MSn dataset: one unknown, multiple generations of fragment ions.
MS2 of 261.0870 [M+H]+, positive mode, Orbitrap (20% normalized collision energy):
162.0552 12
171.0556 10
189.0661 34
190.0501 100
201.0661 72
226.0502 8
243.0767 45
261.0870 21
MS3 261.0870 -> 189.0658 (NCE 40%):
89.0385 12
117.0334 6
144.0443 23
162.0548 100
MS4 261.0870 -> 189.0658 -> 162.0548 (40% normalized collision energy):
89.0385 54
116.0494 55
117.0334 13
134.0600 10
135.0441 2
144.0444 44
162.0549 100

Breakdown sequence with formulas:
C13H13N2O4+ -(C3H4O2)-> C10H9N2O2+ -(CHN)-> C9H8NO2+
Question: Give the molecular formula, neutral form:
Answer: C13H12N2O4
Question: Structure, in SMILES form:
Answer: O=C(O)CCNC(=O)c1cc2ccccc2c(=O)[nH]1
